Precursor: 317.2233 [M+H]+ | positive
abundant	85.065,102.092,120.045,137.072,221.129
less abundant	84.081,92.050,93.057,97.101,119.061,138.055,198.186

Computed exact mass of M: 316.2151
Composition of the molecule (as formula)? C19H28N2O2
What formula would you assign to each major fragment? 221.129 C12H17N2O2+, 198.186 C12H24NO+, 137.072 C7H9N2O+, 120.045 C7H6NO+, 102.092 C5H12NO+, 92.050 C6H6N+, 85.065 C5H9O+, 84.081 C5H10N+
Name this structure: N-(4-methylcyclohexyl)-N-[(oxolan-2-yl)methyl]-2-(pyridin-3-yl)acetamide
Which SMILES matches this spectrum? CC1CCC(N(CC2CCCO2)C(=O)Cc2cccnc2)CC1
Instrument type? Bruker timsTOF Pro 2
Which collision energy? 40 eV
CCS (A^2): 186.6
